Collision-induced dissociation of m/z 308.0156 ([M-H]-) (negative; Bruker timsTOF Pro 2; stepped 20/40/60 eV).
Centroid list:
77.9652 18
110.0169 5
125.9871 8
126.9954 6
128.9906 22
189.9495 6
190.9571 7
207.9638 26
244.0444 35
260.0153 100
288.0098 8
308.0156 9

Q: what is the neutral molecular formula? C11H13ClFNO4S
Proper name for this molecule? (2R)-2-(2-chloro-6-fluorobenzenesulfonamido)-3-methylbutanoic acid
Output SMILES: Fc1cccc(Cl)c1S(=O)(=O)NC(C(=O)O)C(C)C
